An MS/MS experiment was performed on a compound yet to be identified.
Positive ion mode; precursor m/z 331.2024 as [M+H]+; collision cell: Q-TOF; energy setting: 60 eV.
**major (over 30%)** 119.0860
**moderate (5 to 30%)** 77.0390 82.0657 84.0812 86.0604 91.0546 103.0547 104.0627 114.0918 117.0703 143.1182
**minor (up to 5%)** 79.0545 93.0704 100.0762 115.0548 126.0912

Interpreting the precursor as [M+H]+ gives M = 331.2024 - 1.0073, i.e. 330.1951 Da.
My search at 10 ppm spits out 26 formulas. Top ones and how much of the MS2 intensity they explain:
C12H26N8OS +0.3 ppm, 97%
C19H26N2O3 +2.4 ppm, 99%
C13H27N6O2P +5.5 ppm, 98%
C12H23FN8O2 +7.0 ppm, 97%
Highest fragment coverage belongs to C19H26N2O3, which deviates by +2.4 ppm and has RDBE 8.
Fragment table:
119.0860 C9H11+, loss of C10H16N2O3
117.0703 C9H9+, loss of C10H18N2O3
114.0918 C6H12NO+, loss of C13H15NO2
104.0627 C8H8+, loss of C11H19N2O3
103.0547 C8H7+, loss of C11H20N2O3
91.0546 C7H7+, loss of C12H20N2O3; benzyl/tropylium
86.0604 C4H8NO+, loss of C15H19NO2
84.0812 C5H10N+, loss of C14H17NO3; tetrahydropyridinium (piperidine type)
82.0657 C5H8N+, loss of C14H19NO3
Putative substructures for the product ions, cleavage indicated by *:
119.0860 *Cc1c(C)cccc1C
117.0703 *Cc1c(C)cccc1C
104.0627 *c1c(C)cccc1C
103.0547 *c1c(C)cccc1C
Answer: C19H26N2O3, CC(=O)N1CCOC2CCN(C(=O)Cc3c(C)cccc3C)CC21
